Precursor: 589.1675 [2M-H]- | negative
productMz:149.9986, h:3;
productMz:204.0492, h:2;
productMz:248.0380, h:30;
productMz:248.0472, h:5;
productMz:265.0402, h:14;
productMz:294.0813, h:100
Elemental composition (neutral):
C14H17NO4S
Fragmentation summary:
294.0813 C14H16NO4S-; 248.0380 C12H10NO3S-
Functional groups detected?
carboxylic acid, amide, benzene ring
Report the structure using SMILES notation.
C1C(NC(=O)c2ccccc2S(=O)CC)CC1C(=O)O
Instrument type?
Bruker timsTOF Pro 2
Which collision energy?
stepped 20/40/60 eV
CCS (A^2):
233.3
